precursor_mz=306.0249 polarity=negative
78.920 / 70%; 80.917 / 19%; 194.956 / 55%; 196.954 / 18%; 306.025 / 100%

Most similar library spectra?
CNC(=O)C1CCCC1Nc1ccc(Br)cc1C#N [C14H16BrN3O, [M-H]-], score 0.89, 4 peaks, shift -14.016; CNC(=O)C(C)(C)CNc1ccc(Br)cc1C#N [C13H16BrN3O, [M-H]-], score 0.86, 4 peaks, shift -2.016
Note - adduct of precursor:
[M-H]-
What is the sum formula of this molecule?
C13H14BrN3O
Which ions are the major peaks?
194.956 C7H4BrN2-, 78.920 Br-
Which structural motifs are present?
lactam, aniline nitrogen, nitrile, benzene ring, aryl bromide
Report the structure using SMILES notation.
CN1CC(Nc2ccc(Br)cc2C#N)CCC1=O
Which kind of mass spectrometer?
Bruker timsTOF Pro 2
Collision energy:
stepped 20/40/60 eV
Collision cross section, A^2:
164.3
